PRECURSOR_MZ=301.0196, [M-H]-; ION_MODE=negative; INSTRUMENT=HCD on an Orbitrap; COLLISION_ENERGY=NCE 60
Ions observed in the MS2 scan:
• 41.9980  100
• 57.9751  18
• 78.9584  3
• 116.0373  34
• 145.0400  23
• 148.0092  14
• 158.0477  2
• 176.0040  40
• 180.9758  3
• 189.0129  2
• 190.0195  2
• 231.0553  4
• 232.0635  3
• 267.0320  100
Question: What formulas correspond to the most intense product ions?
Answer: 145.0400 C8H5N2O-, 116.0373 C7H4N2-, 41.9980 CNO-
Question: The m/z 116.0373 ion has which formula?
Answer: C7H4N2-
Question: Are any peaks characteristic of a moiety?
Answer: 41.9980 = cyanate
Question: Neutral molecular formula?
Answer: C15H11ClN2OS
Question: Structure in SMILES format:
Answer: O=c1nc(SCc2cccc(Cl)c2)[nH]c2ccccc12
